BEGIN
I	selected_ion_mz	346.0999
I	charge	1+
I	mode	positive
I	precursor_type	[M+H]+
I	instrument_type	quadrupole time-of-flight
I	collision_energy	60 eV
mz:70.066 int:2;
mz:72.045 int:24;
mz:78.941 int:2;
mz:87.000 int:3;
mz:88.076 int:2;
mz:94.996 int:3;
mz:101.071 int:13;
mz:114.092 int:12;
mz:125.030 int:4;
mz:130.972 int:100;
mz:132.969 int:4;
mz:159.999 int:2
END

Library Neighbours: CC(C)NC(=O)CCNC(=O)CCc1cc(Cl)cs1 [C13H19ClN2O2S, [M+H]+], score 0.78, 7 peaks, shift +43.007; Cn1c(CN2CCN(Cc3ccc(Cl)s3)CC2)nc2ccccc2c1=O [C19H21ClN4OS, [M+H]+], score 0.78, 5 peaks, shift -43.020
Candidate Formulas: C14H20ClN3O3S (+3.6 ppm), C15H13ClFN7 (+6.2 ppm), C23H11N3O (+7.0 ppm), C15H12F5N3O (+7.4 ppm); 86 CHNOPSFCl formulas within 10 ppm
Formula: C14H20ClN3O3S
Precursor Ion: C14H21ClN3O3S+
Fragments: 130.972 C5H4ClS+, 125.030 C6H7NS+, 114.092 C6H12NO+, 101.071 C4H9N2O+, 72.045 C3H6NO+
Rdbe: 6
Groups: amide; tertiary amine; morpholine; thiophene; aryl chloride
Smiles: O=C(CNC(=O)Cc1ccc(Cl)s1)NCCN1CCOCC1
